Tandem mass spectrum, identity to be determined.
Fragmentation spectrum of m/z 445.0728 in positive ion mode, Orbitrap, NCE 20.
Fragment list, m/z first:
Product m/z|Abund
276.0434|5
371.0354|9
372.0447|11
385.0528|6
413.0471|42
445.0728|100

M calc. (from [M+H]+): 445.0728 - 1.0073 = 444.0655 Da
Mass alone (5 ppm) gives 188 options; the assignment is C20H17ClN4O4S, error -0.9 ppm, RDBE 14.
Sub-formulas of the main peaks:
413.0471 C19H14ClN4O3S+, loss of methanol (CH4O)
385.0528 C18H14ClN4O2S+, loss of C2H4O2
371.0354 C17H12ClN4O2S+, loss of C3H6O2
276.0434 C12H10N3O3S+, loss of C8H8ClNO
Verdict: PROTAC BET-binding moiety 2, formula C20H17ClN4O4S, SMILES COC(=O)CC1N=C(c2ccc(Cl)cc2)c2c(sc(C(=O)O)c2C)-n2c(C)nnc21.
